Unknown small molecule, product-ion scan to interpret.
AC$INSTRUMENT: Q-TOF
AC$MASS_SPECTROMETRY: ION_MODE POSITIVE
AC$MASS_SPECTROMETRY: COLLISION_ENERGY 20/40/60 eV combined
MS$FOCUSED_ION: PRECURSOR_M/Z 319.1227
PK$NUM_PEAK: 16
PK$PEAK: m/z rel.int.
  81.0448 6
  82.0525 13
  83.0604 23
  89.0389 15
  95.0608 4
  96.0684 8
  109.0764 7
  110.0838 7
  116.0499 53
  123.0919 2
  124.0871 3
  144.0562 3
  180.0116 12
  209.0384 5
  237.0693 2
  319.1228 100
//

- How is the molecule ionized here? [M+H]+
- what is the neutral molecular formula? C15H18N4O2S
- Name: 5-cyano-2-methyl-N-[3-(2-methyl-1H-imidazol-1-yl)propyl]benzene-1-sulfonamide
- SMILES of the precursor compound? Cc1ccc(C#N)cc1S(=O)(=O)NCCCn1ccnc1C
